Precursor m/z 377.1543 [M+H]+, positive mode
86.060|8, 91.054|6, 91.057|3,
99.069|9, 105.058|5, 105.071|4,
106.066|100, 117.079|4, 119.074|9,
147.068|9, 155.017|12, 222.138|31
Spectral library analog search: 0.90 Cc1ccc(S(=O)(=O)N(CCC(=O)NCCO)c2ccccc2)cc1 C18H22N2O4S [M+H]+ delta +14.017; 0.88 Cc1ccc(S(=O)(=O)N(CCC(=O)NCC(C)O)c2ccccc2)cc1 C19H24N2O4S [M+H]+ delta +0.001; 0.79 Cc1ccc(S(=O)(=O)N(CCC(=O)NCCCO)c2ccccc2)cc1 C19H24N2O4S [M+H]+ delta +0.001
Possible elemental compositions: C20H20N6S (0.0 ppm), C18H22FN4O2P (+1.5 ppm), C12H24N8O2S2 (+1.8 ppm), C19H24N2O4S (+3.6 ppm); 111 CHNOPSFCl formulas within 10 ppm
Formula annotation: C19H24N2O4S
Calculated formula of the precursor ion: C19H25N2O4S+
Translate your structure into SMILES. Cc1ccc(S(=O)(=O)N(CCC(=O)NC(C)CO)c2ccccc2)cc1
Which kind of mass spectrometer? Bruker timsTOF Pro 2
Energy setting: 40 eV
Collision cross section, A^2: 254.8
